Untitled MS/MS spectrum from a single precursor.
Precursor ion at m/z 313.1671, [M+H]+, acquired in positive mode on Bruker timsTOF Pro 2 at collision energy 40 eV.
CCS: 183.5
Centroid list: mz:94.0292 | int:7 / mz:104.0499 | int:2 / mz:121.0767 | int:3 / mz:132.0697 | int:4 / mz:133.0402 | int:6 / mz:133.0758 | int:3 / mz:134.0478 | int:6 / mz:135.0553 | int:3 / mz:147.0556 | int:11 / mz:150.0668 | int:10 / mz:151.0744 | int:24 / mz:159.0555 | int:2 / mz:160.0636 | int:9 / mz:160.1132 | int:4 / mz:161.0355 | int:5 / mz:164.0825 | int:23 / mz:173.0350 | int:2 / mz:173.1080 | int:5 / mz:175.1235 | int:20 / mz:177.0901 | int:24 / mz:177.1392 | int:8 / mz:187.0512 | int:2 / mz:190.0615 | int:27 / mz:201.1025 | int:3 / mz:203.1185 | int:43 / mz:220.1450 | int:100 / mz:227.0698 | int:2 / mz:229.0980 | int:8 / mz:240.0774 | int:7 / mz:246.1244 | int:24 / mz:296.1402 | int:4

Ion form [M+H]+; neutral M computed as 313.1671 - 1.0073 = 312.1598.
Within 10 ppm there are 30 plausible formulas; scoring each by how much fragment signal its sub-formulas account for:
C9H22ClFN8O +2.9 ppm, 80%
C8H22FN8O2P +3.5 ppm, 82%
C17H20N4O2 +3.8 ppm, 98%
C12H21ClN8 +6.6 ppm, 80%
C10H17FN10O +8.8 ppm, 79%
The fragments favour C17H20N4O2 (+3.8 ppm; RDBE 10).
Annotated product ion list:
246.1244 C13H16N3O2+, loss of C4H5N
220.1450 C12H18N3O+, loss of C5H3NO
203.1185 C12H15N2O+, loss of C5H6N2O
190.0615 C9H8N3O2+, loss of C8H13N
175.1235 C11H15N2+, loss of C6H6N2O2
164.0825 C8H10N3O+, loss of C9H11NO
160.0636 C9H8N2O+, loss of C8H13N2O
150.0668 C7H8N3O+, loss of C10H13NO
147.0556 C8H7N2O+, loss of C9H14N2O
Cleavage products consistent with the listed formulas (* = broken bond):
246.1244 *C(=O)Nc1ccc(C(N)=O)c(N2CCCCC2)c1
220.1450 *Nc1ccc(C(N)=O)c(N2CCCCC2)c1
203.1185 *c1ccc(C(N)=O)c(N2CCCCC2)c1
175.1235 *Nc1ccc(*)c(N2CCCCC2)c1
Output: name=N-[4-carbamoyl-3-(piperidin-1-yl)phenyl]-1H-pyrrole-2-carboxamide; formula=C17H20N4O2; smiles=NC(=O)c1ccc(NC(=O)c2ccc[nH]2)cc1N1CCCCC1
